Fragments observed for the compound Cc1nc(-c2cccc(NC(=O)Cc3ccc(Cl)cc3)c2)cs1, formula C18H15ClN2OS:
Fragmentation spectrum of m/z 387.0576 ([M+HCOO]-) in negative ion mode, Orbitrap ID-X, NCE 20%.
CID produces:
[44.9978:93],
[125.0161:288] C7H6Cl-,
[341.0521:999] C18H14ClN2OS-
